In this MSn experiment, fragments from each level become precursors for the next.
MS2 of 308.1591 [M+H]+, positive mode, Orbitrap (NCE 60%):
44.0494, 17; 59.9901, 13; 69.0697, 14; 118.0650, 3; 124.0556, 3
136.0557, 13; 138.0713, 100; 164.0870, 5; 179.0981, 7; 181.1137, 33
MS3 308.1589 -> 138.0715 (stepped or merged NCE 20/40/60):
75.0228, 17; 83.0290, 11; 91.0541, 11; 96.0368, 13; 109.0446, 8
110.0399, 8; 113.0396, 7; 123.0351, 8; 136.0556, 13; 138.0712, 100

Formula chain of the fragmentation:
C16H23FN3S+ -(C8H14N2S)-> C8H9FN+
Question: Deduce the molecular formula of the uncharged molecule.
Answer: C16H22FN3S
Question: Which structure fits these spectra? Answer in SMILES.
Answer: Fc1ccc(N2CCN(C(=S)NC3CCCC3)CC2)cc1
